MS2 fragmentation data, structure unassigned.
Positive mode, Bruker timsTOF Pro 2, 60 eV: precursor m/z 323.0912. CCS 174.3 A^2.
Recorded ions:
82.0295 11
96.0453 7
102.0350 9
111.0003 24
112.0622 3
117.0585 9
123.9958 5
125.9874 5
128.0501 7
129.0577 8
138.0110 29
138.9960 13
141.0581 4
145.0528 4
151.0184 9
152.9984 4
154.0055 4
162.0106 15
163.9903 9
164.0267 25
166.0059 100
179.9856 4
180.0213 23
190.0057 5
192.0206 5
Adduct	[M+H]+
Neutral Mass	322.0833
Precursor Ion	C14H16ClN4O3+
Fragments	166.0059 C8H5ClNO+; 163.9903 C8H3ClNO+; 154.0055 C7H5ClNO+; 138.9960 C7H4ClO+; 138.0110 C7H5ClN+; 123.9958 C6H3ClN+; 111.0003 C6H4Cl+; 102.0350 C7H4N+
Formula	C14H15ClN4O3
Rdbe	9
Groups	amide; aniline nitrogen; benzene ring; pyrimidine; aryl chloride
Smiles	Cn1c(CNc2cc(Cl)ccc2C(N)=O)cc(=O)n(C)c1=O
